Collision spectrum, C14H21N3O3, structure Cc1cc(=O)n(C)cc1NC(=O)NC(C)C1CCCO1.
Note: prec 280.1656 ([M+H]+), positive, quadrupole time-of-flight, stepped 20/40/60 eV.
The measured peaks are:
94.0657:3[C6H8N+] 116.1077:4[C6H14NO+] 121.0404:4[C6H5N2O+] 122.0482:5[C6H6N2O+] 124.0640:3[C6H8N2O+] 137.0716:2[C7H9N2O+] 139.0872:6[C7H11N2O+] 150.0431:3[C7H6N2O2+] 165.0667:100[C8H9N2O2+] 280.1661:31[C14H22N3O3+]
Ion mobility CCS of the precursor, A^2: 166.4
